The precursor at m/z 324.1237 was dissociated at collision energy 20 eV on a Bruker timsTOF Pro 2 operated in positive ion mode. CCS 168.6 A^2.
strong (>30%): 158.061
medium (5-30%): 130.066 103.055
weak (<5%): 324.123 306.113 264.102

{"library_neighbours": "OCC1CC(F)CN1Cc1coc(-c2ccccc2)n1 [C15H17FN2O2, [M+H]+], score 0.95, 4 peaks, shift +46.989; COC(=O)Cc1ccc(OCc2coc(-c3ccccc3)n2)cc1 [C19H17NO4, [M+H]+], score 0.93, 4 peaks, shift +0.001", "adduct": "[M+H]+", "formula": "C19H17NO4", "precursor_ion": "C19H18NO4+", "smiles": "O=C(O)CCc1ccc(OCc2coc(-c3ccccc3)n2)cc1"}
